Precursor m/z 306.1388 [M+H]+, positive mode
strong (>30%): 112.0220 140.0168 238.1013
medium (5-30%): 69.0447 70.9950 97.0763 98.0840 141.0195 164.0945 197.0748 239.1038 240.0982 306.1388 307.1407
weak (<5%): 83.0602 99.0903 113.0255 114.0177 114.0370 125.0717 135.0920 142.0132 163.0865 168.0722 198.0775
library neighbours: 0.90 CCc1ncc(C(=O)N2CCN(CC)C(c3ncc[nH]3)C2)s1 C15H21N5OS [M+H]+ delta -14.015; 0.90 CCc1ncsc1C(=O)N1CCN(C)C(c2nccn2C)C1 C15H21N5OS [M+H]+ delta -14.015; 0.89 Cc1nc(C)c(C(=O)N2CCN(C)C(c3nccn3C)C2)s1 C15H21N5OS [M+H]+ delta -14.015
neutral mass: 305.1310
candidate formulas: C14H19N5OS (+1.6 ppm), C13H21ClFN3O2 (+2.9 ppm), C11H17F2N5O3 (+5.2 ppm), C10H19N5O6 (-6.6 ppm); 27 CHNOPSFCl formulas within 10 ppm
formula: C14H19N5OS
precursor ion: C14H20N5OS+
fragments: 238.1013 C11H16N3OS+, 140.0168 C6H6NOS+, 112.0220 C5H6NS+
name: 4-(2,4-dimethyl-1,3-thiazole-5-carbonyl)-2-(1H-imidazol-2-yl)-1-methylpiperazine
smiles: Cc1nc(C)c(C(=O)N2CCN(C)C(c3ncc[nH]3)C2)s1
instrument: Bruker timsTOF Pro 2
collision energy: 20/40/60 eV combined
ccs: 169.2
